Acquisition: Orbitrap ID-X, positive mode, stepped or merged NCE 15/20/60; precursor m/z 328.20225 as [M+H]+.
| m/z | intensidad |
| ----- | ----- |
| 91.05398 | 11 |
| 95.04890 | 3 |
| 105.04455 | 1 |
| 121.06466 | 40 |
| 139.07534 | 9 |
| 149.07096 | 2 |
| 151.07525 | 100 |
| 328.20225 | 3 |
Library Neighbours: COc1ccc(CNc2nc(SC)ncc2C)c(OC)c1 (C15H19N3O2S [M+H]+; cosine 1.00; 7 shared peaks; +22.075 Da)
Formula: C19H25N3O2
Fragments: 151.07525 C9H11O2+; 139.07534 C8H11O2+; 121.06466 C8H9O+; 91.05398 C7H7+
Smiles: C1CN(Cc2ccncc2)CCN1Cc1ccc(OC)cc1OC
Name: 1-(2,4-dimethoxybenzyl)-4-(pyridin-4-ylmethyl)piperazine
